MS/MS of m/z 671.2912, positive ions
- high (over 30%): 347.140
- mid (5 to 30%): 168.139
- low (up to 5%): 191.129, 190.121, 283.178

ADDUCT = [2M+Na]+
FORMULA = C16H24N2O3S
SMILES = CC1CCCC(C(=O)NCCS(=O)(=O)Nc2ccccc2)C1
INSTRUMENT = Bruker timsTOF Pro 2
COLLISION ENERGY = 60 eV
CCS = 258.2
